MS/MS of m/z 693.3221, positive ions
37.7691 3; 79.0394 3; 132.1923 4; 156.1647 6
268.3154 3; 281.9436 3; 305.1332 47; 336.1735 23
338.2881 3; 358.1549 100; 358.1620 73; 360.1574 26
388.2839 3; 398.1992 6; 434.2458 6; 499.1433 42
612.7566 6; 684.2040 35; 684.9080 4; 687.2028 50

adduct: [2M+Na]+
formula: C17H25N3O2S
rdbe: 7
smiles: Cc1cccc2[nH]cc(CCNS(=O)(=O)N(C)C(C)C3CC3)c12
instrument: Bruker timsTOF Pro 2
collision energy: 20 eV
ccs: 238.2
